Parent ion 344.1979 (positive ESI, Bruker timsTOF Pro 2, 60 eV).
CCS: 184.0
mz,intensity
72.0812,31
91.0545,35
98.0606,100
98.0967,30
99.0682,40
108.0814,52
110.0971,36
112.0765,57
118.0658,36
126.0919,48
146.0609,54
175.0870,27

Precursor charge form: [M+H]+. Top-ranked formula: C19H25N3O3. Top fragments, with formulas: 146.0609 C9H8NO+; 126.0919 C7H12NO+; 118.0658 C8H8N+; 112.0765 C6H10NO+; 110.0971 C7H12N+; 108.0814 C7H10N+; 99.0682 C5H9NO+; 98.0606 C5H8NO+. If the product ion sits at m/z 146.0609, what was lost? C10H18N2O2. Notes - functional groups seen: amide; alcohol; tertiary amine; nitrile; benzene ring; piperidine; pyrrolidine. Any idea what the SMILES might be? N#Cc1cccc(OCCN2CCCC(O)(C(=O)N3CCCC3)C2)c1.
